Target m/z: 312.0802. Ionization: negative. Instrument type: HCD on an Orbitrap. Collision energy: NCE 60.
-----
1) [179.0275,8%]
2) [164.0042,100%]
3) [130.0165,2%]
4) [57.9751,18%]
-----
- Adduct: [M-H]-
- Formulas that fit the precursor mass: C16H15N3O2S (-3.3 ppm), C10H14F3N3O5 (-3.4 ppm), C13H17Cl2N5 (+4.4 ppm); 26 CHNOPSFCl formulas within 5 ppm
- Identify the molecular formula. C16H15N3O2S
- Annotated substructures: methoxy, urea, benzene ring, thiazole
- 2D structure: COc1ccc2nc(NC(=O)Nc3cccc(C)c3)sc2c1
